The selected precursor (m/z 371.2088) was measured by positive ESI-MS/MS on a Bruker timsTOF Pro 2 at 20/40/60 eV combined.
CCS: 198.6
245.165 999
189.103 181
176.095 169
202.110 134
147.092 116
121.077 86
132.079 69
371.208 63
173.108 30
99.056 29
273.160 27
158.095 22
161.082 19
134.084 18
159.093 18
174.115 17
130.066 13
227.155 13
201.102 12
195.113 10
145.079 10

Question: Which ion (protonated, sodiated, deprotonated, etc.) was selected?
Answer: [M+H]+
Question: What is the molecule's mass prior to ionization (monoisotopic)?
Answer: 370.2005
Question: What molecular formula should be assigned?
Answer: C20H26N4O3
Question: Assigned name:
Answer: N-(5-methyl-1,2-oxazol-3-yl)-2-[(2-oxo-2,3,4,5-tetrahydro-1H-1-benzazepin-7-yl)amino]hexanamide
Question: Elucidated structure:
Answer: CCCCC(Nc1ccc2c(c1)CCCC(=O)N2)C(=O)Nc1cc(C)on1
